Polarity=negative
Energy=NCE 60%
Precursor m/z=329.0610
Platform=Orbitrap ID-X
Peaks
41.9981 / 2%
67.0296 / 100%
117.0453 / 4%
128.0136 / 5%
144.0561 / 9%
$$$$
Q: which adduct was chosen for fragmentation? [M-H]-
Which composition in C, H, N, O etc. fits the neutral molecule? C16H12ClFN4O
Q: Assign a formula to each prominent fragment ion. 144.0561 C8H6N3-, 128.0136 C8H2NO-, 117.0453 C7H5N2-, 67.0296 C3H3N2-
Elucidated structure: O=C(NCc1ccc(F)c(Cl)c1)c1ccc(-n2cccn2)nc1
